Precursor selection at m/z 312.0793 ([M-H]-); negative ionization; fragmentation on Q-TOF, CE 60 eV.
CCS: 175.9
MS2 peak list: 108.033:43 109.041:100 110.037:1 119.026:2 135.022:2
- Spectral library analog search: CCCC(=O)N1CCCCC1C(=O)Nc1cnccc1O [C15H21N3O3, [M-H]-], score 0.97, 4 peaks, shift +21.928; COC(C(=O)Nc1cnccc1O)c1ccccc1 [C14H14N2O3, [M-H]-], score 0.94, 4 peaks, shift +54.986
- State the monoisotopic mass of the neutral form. 313.0863
- Formula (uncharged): C16H12FN3O3
- Substructure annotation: amide, benzene ring, pyridine, aryl fluoride
- Name: 2-[2-(4-fluorophenyl)-1,3-oxazol-4-yl]-N-(4-hydroxypyridin-3-yl)acetamide
- Structure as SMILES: c1cc(-c2nc(CC(=O)Nc3cnccc3O)co2)ccc1F
